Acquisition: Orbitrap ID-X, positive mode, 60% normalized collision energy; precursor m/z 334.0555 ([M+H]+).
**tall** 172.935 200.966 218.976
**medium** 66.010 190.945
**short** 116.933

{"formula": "C15H16BrN3O", "smiles": "CCn1cc(Br)c(C(=O)Nc2ccc3c(c2)CCC3)n1"}
